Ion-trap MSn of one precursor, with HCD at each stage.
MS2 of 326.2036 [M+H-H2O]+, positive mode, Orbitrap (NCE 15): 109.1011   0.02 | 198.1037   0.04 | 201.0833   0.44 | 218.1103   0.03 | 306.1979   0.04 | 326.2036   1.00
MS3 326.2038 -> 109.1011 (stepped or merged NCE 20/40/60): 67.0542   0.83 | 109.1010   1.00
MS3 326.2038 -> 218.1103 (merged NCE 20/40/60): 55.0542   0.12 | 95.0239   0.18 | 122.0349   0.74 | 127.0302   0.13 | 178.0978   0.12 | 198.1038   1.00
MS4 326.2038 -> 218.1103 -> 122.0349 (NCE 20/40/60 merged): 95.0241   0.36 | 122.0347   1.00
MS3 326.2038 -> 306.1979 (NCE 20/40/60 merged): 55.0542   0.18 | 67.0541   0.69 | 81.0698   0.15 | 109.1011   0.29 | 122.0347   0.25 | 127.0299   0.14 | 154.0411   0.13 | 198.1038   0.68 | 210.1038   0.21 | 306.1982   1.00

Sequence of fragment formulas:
C17H26F2N3O+ -(C9H13F2N3O)-> C8H13+
C17H26F2N3O+ -(C8H12)-> C9H14F2N3O+
C17H26F2N3O+ -(FH)-> C17H25FN3O+
Which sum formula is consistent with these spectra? C17H27F2N3O2
Identify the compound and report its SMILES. CC(C)Cn1ncc(C(=O)NCC2(O)CCCCCC2)c1C(F)F
